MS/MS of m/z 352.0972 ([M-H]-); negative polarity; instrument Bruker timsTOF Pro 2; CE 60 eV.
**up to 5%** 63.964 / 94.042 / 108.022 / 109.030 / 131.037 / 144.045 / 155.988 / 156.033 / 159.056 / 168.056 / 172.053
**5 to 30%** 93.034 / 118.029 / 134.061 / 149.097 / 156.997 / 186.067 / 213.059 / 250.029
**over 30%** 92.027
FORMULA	C15H19N3O5S
RDBE	8
GROUPS	carboxylic acid; sulfonamide; benzene ring; pyrazole
SMILES	CCC(C)Oc1cccc(S(=O)(=O)Nc2cnn(C)c2C(=O)O)c1
